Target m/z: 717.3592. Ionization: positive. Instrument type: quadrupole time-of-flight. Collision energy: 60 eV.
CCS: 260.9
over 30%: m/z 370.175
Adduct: [2M+Na]+
Formula: C18H25N3O4
Fragments: 370.175 C18H25N3NaO4+
